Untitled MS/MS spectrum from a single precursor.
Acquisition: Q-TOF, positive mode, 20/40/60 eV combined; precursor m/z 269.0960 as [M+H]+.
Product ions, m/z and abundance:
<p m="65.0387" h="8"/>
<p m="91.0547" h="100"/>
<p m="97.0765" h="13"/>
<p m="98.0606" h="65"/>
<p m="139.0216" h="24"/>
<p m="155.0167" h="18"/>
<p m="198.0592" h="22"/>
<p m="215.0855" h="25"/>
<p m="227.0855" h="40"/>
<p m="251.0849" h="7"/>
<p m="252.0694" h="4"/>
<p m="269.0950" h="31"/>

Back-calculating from [M+H]+, 269.0960 - 1.0073 yields a neutral mass of 268.0887 Da.
Entry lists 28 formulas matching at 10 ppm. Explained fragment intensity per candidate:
C10H10F2N6O +1.1 ppm, 93%
C12H16N2O3S +2.1 ppm, 100%
C8H15F2N4O2P -5.0 ppm, 78%
Formula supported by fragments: C12H16N2O3S, +2.1 ppm, RDBE 6.
Interpretation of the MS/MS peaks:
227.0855 C10H15N2O2S+, loss of C2H2O
215.0855 C9H15N2O2S+, loss of C3H2O
139.0216 C7H7OS+, loss of C5H10N2O2
98.0606 C5H8NO+, loss of C7H9NO2S
91.0547 C7H7+, loss of C5H10N2O3S
Annotation: Cc1ccc(S(=O)(=O)N2CCNC(=O)CC2)cc1, C12H16N2O3S
